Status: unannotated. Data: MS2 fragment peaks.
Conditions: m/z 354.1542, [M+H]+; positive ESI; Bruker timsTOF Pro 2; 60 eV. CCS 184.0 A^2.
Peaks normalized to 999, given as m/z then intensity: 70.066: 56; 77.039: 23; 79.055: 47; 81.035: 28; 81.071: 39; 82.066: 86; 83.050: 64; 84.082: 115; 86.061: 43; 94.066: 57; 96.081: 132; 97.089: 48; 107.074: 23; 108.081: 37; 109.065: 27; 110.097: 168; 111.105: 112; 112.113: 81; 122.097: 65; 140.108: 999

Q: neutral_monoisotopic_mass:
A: 353.1463
Q: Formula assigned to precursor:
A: C16H19F3N5O+
Q: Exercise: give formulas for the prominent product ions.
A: 140.108 C8H14NO+; 111.105 C7H13N+; 110.097 C7H12N+; 96.081 C6H10N+; 84.082 C5H10N+
Q: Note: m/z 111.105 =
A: C7H13N+
Q: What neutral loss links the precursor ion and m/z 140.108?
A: C8H5F3N4
Q: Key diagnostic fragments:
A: 84.082 = tetrahydropyridinium (piperidine type)
Q: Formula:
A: C16H18F3N5O
Q: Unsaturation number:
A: 9
Q: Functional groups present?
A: tertiary amine; benzene ring; piperidine; trifluoromethyl
Q: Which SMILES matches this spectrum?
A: FC(F)(F)c1ccc(-n2nnnc2CN2CCCC3COCC32)cc1
